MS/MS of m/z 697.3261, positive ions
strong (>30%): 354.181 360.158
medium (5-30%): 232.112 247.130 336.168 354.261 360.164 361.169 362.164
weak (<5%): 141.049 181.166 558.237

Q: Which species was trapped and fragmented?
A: [2M+Na]+
Q: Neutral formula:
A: C21H23NO3
Q: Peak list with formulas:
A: 360.158 C21H23NNaO3+, 232.112 C17H14N+
Q: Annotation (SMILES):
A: CC(CC(=O)N1CCCc2ccccc2C1)(C(=O)O)c1ccccc1
Q: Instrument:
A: Bruker timsTOF Pro 2
Q: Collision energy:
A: 20/40/60 eV combined
Q: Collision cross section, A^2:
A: 257.6
